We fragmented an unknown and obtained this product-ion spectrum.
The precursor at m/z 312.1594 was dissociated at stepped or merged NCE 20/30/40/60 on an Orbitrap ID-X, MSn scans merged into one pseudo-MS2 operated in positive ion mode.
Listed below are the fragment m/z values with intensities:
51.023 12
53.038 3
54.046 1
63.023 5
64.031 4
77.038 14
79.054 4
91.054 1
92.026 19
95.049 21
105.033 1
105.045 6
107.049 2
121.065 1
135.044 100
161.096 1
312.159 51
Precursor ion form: [M+H]+
Uncharged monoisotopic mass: 311.1521
Formula, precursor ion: C19H22NO3+
Main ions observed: 135.044 C8H7O2+; 95.049 C6H7O+; 92.026 C6H4O+; 79.054 C6H7+; 77.038 C6H5+; 64.031 C5H4+; 63.023 C5H3+; 51.023 C4H3+
Ion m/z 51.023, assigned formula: C4H3+
The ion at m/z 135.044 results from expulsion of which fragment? C11H15NO
Peaks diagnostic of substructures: 135.044 = methylenedioxybenzyl or methoxybenzoyl; 77.038 = phenyl
What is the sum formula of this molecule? C19H21NO3
Hydrogen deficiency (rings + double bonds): 10
Identify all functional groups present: amide; methoxy; benzene ring; pyrrolidine
Structure, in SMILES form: c1(OC)ccc(C2CCN(C(=O)c3ccccc3OC)C2)cc1
